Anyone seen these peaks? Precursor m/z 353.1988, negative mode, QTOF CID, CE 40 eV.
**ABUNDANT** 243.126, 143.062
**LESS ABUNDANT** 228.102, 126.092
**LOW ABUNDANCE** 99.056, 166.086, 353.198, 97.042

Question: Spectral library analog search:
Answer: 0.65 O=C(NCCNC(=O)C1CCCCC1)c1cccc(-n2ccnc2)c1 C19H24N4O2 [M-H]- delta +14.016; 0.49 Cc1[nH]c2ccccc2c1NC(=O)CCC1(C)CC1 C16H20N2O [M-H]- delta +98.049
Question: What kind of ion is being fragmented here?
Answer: [M-H]-
Question: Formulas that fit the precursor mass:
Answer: C20H26N4O2 (+1.4 ppm), C13H31N4O5P (+8.1 ppm), C18H25F3N4 (+8.3 ppm); 40 CHNOPSFCl formulas within 10 ppm
Question: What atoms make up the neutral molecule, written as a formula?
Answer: C20H26N4O2
Question: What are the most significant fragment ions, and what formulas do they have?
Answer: 243.126 C13H15N4O-; 228.102 C14H14NO2-; 143.062 C9H7N2-; 126.092 C7H12NO-; 99.056 C4H7N2O-
Question: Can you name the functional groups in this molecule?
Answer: amide, benzene ring, imidazole
Question: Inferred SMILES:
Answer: CC(NC(=O)CNC(=O)C1CCCCC1)c1ccc(-n2ccnc2)cc1
